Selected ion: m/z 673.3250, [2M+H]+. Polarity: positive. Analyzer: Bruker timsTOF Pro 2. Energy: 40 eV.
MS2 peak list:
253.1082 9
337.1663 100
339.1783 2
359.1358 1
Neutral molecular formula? C19H20N4O2. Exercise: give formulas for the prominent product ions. 337.1663 C19H21N4O2+; 253.1082 C14H13N4O+. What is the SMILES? CC(C)(C)C(=O)Nc1ccc(NC(=O)c2ccc3[nH]cnc3c2)cc1. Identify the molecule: N-[4-(2,2-dimethylpropanamido)phenyl]-1H-1,3-benzodiazole-5-carboxamide.
